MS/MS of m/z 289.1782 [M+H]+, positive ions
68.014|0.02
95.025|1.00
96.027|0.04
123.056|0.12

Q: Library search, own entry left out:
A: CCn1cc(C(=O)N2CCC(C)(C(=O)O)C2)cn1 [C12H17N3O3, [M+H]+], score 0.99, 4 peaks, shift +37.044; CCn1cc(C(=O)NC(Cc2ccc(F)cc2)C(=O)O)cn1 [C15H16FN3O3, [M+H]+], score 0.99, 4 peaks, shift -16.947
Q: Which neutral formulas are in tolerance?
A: C11H21FN6O2 (-0.3 ppm), C12H25N4O2P (-2.0 ppm), C14H20N6O (+3.7 ppm), C16H26F2S (-4.9 ppm), C19H22F2 (+6.8 ppm); 15 CHNOPSFCl formulas within 10 ppm
Q: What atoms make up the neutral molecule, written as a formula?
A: C14H20N6O
Q: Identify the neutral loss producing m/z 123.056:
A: C8H14N4
Q: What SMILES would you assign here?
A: n1nccn1CC1CCN(C(=O)c2cnn(CC)c2)CC1
Q: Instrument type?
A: Bruker timsTOF Pro 2
Q: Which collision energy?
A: 60 eV
Q: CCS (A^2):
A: 167.0
